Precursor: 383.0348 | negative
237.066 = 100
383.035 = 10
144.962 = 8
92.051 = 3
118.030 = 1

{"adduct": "[M-H]-", "candidate_formulas": "C13H15F2O9P (-0.3 ppm), C9H12ClF2N8O3P (-1.5 ppm), C20H14Cl2N2O2 (-3.0 ppm), C11H15ClFN4O6P (+4.9 ppm); 108 CHNOPSFCl formulas within 5 ppm", "formula": "C20H14Cl2N2O2", "precursor_ion": "C20H13Cl2N2O2-", "fragments": "237.066 C14H9N2O2-, 144.962 C6H3Cl2-", "smiles": "O=C(Nc1ccccc1)c1ccc(NC(=O)c2ccc(Cl)cc2Cl)cc1", "instrument": "Orbitrap ID-X", "collision_energy": "30% (normalized)"}
